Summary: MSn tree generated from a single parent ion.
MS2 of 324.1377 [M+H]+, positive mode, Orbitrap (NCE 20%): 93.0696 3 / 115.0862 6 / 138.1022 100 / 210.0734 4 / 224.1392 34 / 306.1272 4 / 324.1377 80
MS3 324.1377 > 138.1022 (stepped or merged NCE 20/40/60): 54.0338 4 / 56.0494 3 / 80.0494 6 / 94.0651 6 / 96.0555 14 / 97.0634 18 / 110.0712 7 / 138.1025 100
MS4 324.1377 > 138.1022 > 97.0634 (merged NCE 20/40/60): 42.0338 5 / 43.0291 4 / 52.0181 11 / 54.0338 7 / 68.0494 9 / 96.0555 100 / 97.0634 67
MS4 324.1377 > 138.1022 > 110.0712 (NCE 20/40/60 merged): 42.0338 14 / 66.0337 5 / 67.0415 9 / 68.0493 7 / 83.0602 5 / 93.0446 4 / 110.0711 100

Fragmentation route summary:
C15H22N3O3S+ -(C8H10O3S)-> C7H12N3+ -(C3H5)-> C4H7N3+
C15H22N3O3S+ -(C8H10O3S)-> C7H12N3+ -(C2H4)-> C5H8N3+
1. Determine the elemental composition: C15H21N3O3S
2. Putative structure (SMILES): Cc1c(NC(=O)C2CC23CCS(=O)(=O)CC3)n[nH]c1C1CC1
